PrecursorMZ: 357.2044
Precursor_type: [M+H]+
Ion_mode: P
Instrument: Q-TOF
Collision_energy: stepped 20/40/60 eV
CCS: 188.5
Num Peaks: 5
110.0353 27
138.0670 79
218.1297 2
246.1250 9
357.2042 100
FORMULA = C18H24N6O2
SMILES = CCn1nc(C)c(C(=O)N2CC3CCCC3(c3nnc(C4CC4)o3)C2)n1
